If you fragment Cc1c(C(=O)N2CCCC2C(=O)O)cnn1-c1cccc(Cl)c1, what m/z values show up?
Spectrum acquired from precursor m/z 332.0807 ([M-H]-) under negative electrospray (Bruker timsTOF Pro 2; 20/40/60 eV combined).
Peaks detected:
> 114.0559: 15
> 126.0108: 16
> 137.0711: 4
> 161.0717: 12
> 176.0824: 3
> 191.0381: 100
> 217.0180: 8
> 223.0653: 3
> 288.0904: 48
> 314.0700: 8
> 332.0807: 92
